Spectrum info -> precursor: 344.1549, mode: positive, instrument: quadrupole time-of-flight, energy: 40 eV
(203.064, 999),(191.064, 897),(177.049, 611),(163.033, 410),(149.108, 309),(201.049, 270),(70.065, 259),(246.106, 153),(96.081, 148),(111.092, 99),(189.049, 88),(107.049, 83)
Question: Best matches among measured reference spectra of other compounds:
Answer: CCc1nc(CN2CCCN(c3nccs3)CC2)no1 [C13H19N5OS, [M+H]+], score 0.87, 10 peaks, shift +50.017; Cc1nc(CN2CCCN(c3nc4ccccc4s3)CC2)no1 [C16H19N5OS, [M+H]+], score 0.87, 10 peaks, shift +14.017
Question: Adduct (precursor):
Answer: [M+H]+
Question: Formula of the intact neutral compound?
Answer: C17H21N5OS
Question: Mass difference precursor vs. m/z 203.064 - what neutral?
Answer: C6H11N3O
Question: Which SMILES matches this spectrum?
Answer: CCc1nc(CN2CCCN(c3nc4ccccc4s3)CC2)no1
